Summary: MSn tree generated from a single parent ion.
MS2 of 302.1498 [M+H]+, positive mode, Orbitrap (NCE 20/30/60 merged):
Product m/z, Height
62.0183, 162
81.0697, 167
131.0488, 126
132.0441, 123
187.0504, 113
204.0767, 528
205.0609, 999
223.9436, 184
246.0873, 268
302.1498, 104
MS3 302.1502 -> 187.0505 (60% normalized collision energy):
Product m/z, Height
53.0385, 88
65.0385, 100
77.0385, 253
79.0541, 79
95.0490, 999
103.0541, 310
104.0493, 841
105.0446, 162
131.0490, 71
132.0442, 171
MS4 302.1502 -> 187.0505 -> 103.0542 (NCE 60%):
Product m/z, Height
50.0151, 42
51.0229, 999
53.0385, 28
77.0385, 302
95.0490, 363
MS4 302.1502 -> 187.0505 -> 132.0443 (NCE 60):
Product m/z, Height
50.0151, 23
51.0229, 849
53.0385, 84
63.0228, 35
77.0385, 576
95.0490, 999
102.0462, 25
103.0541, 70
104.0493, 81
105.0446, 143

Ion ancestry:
C16H20N3O3+ -(C6H13NO)-> C10H7N2O2+ -(C2HNO)-> C8H6NO+
1. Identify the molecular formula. C16H19N3O3
2. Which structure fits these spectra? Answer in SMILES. CC1(C)CC(NC(=O)c2cc(-c3ccccc3O)n[nH]2)CO1
